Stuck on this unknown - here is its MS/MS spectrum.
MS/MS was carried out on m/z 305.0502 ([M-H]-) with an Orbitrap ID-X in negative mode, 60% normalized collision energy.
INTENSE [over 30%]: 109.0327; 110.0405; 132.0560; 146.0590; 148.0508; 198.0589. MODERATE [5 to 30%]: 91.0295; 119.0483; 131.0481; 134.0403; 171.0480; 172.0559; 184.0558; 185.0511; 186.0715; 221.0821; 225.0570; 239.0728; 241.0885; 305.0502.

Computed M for [M-H]-: 305.0502 + 1.0073 = 306.0575
Formula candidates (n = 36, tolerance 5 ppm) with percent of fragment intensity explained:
C6H14ClF2N6O2P +0.8 ppm, 87%
C8H14N6O3S2 +1.9 ppm, 74%
C13H8F2N4O3 +3.4 ppm, 91%
C13H11FN4O2S -3.9 ppm, 100%
Fragment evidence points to C13H11FN4O2S; deviation -3.9 ppm, 10 rings plus double bonds.
Fragment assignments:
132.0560 C7H6N3-, loss of C6H4FNO2S
131.0481 C7H5N3-, loss of C6H5FNO2S
119.0483 C6H5N3-, loss of C7H5FNO2S
110.0405 C6H5FN-, loss of C7H5N3O2S
Parts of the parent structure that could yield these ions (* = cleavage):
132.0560 *c1ccc2nnc(C)n2c1
131.0481 *c1ccc2nnc(C)n2c1
119.0483 *c1ccc2nnc(*)n2c1
110.0405 *Nc1ccc(F)cc1
Match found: C13H11FN4O2S / Cc1nnc2ccc(S(=O)(=O)Nc3ccc(F)cc3)cn12
